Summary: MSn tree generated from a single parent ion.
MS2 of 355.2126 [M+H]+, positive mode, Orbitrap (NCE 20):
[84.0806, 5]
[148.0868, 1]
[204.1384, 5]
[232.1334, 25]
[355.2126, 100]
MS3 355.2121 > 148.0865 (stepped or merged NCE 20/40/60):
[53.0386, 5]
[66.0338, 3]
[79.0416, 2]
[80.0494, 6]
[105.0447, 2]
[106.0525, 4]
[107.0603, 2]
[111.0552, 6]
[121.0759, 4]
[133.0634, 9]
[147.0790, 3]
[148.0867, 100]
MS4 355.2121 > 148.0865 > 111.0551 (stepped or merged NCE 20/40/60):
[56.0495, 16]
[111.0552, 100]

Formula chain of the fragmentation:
C20H27N4O2+ -(C12H17NO2)-> C8H10N3+
1. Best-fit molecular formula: C20H26N4O2
2. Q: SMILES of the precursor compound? Cc1ccccc1OCC(=O)N1CCCC(N(C)c2ncc(C)cn2)C1
